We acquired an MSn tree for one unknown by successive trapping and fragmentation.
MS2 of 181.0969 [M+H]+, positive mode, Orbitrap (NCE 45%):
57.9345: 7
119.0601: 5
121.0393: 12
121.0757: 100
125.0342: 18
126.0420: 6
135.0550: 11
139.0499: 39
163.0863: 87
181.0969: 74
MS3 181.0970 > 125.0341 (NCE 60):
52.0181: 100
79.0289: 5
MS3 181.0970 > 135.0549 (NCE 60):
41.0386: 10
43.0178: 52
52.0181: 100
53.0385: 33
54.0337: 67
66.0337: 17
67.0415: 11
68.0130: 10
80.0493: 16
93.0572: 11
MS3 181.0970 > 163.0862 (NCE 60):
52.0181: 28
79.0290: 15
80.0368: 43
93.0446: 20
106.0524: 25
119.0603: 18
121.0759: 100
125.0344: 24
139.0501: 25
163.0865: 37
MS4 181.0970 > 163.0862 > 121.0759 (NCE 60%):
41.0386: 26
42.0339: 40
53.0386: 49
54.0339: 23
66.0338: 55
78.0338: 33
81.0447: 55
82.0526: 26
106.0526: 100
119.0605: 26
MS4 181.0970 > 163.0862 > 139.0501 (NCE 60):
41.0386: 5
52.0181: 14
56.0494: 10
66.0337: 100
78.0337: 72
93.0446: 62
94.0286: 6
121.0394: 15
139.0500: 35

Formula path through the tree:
C9H13N2O2+ -(C4H8)-> C5H5N2O2+
C9H13N2O2+ -(C2H6O)-> C7H7N2O+
C9H13N2O2+ -(H2O)-> C9H11N2O+ -(C2H2O)-> C7H9N2+
1. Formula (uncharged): C9H12N2O2
2. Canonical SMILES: CC1CCCc2ncc(C(=O)O)n21
